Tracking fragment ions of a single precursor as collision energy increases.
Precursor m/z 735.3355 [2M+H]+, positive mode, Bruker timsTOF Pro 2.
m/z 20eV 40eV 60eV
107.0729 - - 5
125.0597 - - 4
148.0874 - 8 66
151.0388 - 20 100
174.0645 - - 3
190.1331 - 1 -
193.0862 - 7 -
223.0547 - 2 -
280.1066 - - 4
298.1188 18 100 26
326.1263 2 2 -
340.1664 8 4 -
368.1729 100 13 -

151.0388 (C8H7O3+) becomes the base peak at high energy, while 368.1729 (C19H22N5O3+) holds that role at low energy.
FRAGMENTS	368.1729 C19H22N5O3+, 151.0388 C8H7O3+
FORMULA	C19H21N5O3
SMILES	c1cc(OC)cc(OC(C)C)c1C(=O)Nc1cc(-n2cnnn2)ccc1C
